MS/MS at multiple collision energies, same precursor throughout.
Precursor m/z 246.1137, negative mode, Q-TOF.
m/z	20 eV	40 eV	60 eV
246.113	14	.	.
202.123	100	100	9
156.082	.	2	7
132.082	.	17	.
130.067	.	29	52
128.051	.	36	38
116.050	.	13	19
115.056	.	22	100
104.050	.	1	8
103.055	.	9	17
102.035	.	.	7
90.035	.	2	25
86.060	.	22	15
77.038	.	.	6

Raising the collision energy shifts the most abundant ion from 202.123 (C13H16NO-) to 115.056 (C9H7-).
adduct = [M-H]-
fragments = 202.123 C13H16NO-; 132.082 C9H10N-; 130.067 C9H8N-; 128.051 C9H6N-; 116.050 C8H6N-; 115.056 C9H7-; 103.055 C8H7-; 90.035 C6H4N-
formula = C14H17NO3
smiles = CC(C)C(=O)N1CCCc2c(C(=O)O)cccc21
